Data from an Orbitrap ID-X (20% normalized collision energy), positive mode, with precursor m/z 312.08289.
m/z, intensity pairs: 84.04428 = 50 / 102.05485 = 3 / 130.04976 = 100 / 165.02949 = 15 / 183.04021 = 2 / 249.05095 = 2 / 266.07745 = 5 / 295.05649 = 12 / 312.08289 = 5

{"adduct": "[M+H]+", "formula": "C12H13N3O7", "smiles": "NC(CCC(=O)Nc1ccc([N+](=O)[O-])c(C(=O)O)c1)C(=O)O"}
